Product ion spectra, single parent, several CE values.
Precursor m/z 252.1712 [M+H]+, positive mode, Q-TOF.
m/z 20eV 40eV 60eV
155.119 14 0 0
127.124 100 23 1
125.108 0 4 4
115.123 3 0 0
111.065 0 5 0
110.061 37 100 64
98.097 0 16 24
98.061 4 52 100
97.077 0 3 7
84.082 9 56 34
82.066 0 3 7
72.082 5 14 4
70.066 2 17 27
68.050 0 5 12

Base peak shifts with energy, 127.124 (C7H15N2+) first, then 98.061 (C5H8NO+) at the top of the ramp.
FRAGMENTS: 155.119 C8H15N2O+; 127.124 C7H15N2+; 110.061 C6H8NO+; 98.097 C6H12N+; 98.061 C5H8NO+; 84.082 C5H10N+; 72.082 C4H10N+; 70.066 C4H8N+
FORMULA: C13H21N3O2
SMILES: CCC1C(=O)NCCCN1Cc1oc(C)nc1C
NAME: (3R)-4-[(2,4-dimethyl-1,3-oxazol-5-yl)methyl]-3-ethyl-1,4-diazepan-2-one
